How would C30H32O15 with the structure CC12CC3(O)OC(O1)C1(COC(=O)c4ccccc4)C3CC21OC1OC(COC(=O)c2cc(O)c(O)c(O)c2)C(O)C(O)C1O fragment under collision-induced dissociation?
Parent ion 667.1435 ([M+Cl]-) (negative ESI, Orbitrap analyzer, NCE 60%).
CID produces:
over 30%: 169.0133	125.0236	121.0288
5 to 30%: 211.0239	313.0557	123.0080	151.0028	124.0159	271.0446	168.0055	177.0549
up to 5%: 149.0599	71.0132	273.0395	315.0488	241.0348
